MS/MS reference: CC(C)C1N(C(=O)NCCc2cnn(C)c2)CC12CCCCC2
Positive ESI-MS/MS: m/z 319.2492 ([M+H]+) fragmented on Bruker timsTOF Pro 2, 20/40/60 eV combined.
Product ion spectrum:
81.070 85
82.065 31
93.070 36
95.086 344
109.077 805
112.113 36
126.102 182
137.133 108
138.093 123
152.084 999
152.144 87
165.128 30
168.176 233
181.109 150
194.155 763
319.250 594
